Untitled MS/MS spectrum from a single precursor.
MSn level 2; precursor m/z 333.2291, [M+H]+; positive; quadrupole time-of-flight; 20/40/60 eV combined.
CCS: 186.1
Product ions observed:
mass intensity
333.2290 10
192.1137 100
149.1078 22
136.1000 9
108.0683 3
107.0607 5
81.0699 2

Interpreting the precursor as [M+H]+ gives M = 333.2291 - 1.0073, i.e. 332.2218 Da.
Neutral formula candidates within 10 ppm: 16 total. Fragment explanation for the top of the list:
C11H28N10S -0.3 ppm, 29%
C18H28N4O2 +1.8 ppm, 100%
C13H26F2N8 -9.1 ppm, 29%
C16H27F3N4 +9.2 ppm, 29%
C14H24N10 +9.9 ppm, 29%
Most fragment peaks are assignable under C18H28N4O2, so it is kept (+1.8 ppm, RDBE 7).
Assign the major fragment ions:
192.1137 C10H14N3O+, loss of C8H15NO
149.1078 C9H13N2+, loss of C9H16N2O2
136.1000 C8H12N2+, loss of C10H17N2O2
107.0607 C6H7N2+, loss of C12H22N2O2
Annotation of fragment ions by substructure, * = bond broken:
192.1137 *C(=O)NCCc1cn2c(n1)CCCC2
149.1078 *CCc1cn2c(n1)CCCC2
136.1000 *Cc1cn2c(n1)CCCC2
Result: N-(2-{5H,6H,7H,8H-imidazo[1,2-a]pyridin-2-yl}ethyl)-6-oxa-9-azaspiro[4.5]decane-9-carboxamide | C18H28N4O2 | O=C(NCCc1cn2c(n1)CCCC2)N1CCOC2(CCCC2)C1
